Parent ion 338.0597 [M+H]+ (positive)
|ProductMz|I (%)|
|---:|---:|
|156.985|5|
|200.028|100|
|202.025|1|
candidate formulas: C10H17ClN5O2PS (-1.4 ppm), C16H13ClFNO4 (+2.1 ppm), C12H6F3N7O2 (-3.2 ppm), C13H10F2N5O2P (-4.7 ppm); 97 CHNOPSFCl formulas within 10 ppm
formula: C16H13ClFNO4
precursor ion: C16H14ClFNO4+
fragments: 200.028 C9H8ClFNO+; 156.985 C7H3ClFO+
rdbe: 10
smiles: C1Oc2ccc(OCCNC(=O)c3ccc(F)cc3Cl)cc2O1
instrument: Bruker timsTOF Pro 2
collision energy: 20 eV
ccs: 251.3
